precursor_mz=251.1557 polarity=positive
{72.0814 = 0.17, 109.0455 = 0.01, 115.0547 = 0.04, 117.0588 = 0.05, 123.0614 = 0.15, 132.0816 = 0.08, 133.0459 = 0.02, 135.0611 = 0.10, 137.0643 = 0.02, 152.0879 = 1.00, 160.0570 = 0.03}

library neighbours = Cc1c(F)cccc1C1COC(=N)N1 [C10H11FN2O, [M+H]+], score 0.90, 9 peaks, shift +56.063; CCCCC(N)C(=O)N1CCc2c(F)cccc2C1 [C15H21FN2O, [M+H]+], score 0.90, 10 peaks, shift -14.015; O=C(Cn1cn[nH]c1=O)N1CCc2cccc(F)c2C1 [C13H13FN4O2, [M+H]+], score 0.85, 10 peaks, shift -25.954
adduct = [M+H]+
formula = C14H19FN2O
fragments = 152.0879 C9H11FN+; 135.0611 C9H8F+; 123.0614 C8H8F+; 115.0547 C9H7+; 72.0814 C4H10N+
smiles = CC(C)C(N)C(=O)N1CCc2c(F)cccc2C1
instrument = Bruker timsTOF Pro 2
collision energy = 40 eV
ccs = 159.1
